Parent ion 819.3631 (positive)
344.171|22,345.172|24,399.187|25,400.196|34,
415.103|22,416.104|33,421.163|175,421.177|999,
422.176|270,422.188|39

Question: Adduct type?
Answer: [2M+Na]+
Question: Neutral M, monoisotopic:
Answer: 398.1855
Question: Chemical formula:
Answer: C23H22N6O
Question: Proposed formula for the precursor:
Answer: C46H44N12NaO2+
Question: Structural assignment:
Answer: O=C(c1ccnn1-c1ccccc1)N1CCCC(c2n[nH]c(-c3ccccc3)n2)C1
Question: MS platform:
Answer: Bruker timsTOF Pro 2
Question: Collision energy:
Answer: 20/40/60 eV combined
Question: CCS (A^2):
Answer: 271.5
